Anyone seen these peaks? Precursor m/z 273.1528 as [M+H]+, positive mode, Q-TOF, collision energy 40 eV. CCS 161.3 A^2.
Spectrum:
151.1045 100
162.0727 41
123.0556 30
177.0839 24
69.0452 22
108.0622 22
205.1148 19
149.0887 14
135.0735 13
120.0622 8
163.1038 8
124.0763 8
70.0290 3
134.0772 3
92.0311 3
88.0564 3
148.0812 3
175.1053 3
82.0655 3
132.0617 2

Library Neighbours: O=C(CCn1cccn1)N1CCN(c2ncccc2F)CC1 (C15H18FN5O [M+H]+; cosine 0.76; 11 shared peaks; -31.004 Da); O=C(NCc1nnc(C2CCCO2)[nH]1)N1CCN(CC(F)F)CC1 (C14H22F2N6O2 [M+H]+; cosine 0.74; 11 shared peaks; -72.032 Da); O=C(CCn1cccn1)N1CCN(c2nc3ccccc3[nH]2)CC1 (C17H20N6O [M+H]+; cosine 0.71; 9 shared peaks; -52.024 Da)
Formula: C12H18F2N4O
Fragments: 177.0839 C7H11F2N2O+; 162.0727 C7H10F2NO+; 151.1045 C6H13F2N2+; 123.0556 C6H7N2O+; 69.0452 C3H5N2+
Name: 1-[4-(2,2-difluoroethyl)piperazin-1-yl]-3-(1H-pyrazol-1-yl)propan-1-one
Smiles: O=C(CCn1cccn1)N1CCN(CC(F)F)CC1
